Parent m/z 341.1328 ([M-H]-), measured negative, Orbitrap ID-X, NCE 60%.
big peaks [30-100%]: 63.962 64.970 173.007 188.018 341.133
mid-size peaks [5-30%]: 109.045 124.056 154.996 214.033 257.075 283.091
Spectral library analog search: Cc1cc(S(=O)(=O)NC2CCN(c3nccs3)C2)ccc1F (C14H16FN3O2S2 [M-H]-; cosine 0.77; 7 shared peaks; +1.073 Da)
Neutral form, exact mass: 342.1413
Possible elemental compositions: C11H26N4O4S2 (+1.5 ppm), C12H22N8S2 (-2.4 ppm), C14H25F3N2S2 (-3.1 ppm), C16H23FN2O3S (-3.7 ppm), C12H19FN8OS (+4.2 ppm); 29 CHNOPSFCl formulas within 5 ppm
What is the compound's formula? C16H23FN2O3S
Annotate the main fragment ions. 109.045 C7H6F-, 64.970 HO2S-, 63.962 O2S-
What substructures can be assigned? tertiary amine, sulfonamide, benzene ring, pyrrolidine, aryl fluoride
Tentative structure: Cc1cc(F)ccc1S(=O)(=O)NC1CCN(C2CCOCC2)C1
